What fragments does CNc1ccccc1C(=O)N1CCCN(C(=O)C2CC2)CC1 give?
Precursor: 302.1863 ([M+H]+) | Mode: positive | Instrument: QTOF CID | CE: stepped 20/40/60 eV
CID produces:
{"data": [[77.039, 7], [79.055, 4], [91.055, 8], [106.066, 13], [116.050, 14], [134.061, 100], [169.135, 2], [302.187, 21]]}
CCS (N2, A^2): 164.4
